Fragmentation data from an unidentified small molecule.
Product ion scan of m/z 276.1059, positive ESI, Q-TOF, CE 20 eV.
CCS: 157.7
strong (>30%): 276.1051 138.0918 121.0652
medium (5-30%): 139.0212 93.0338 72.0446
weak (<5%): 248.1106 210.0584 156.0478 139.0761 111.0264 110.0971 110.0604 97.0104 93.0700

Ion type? [M+H-CH3OH]+
What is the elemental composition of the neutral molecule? C16H21NO3S
Which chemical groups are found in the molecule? ester, amide, methoxy, thiophene
Identify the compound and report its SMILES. COC(=O)C1C2CCC(C2)C1NC(=O)CCc1ccsc1
